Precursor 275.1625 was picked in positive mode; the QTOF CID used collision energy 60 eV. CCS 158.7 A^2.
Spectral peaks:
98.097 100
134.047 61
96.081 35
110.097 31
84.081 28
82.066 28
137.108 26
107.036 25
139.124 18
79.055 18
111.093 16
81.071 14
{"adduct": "[M+H]+", "formula": "C13H18N6O", "smiles": "N#Cc1ncn(CC(=O)N2CCN3CCCCC3C2)n1"}
